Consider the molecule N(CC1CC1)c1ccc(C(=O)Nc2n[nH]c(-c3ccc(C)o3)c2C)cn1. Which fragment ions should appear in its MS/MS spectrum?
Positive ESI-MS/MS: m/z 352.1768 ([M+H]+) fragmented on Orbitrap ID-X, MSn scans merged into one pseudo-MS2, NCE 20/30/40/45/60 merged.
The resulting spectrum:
>30%: 51.0229 [C4H3+] 66.0337 [C4H4N+] 78.0337 [C5H4N+] 95.0603 [C5H7N2+] 96.0443 121.0396 [C6H5N2O+] 175.0866 [C10H11N2O+] 298.1299 [C15H16N5O2+]. 5-30%: 55.0541 [C4H7+] 93.0447 [C5H5N2+] 106.0524 [C6H6N2+] 107.0603 [C6H7N2+] 149.1072 [C9H13N2+] 178.0975 [C9H12N3O+] 280.1194 [C15H14N5O+] 352.1769 [C19H22N5O2+].
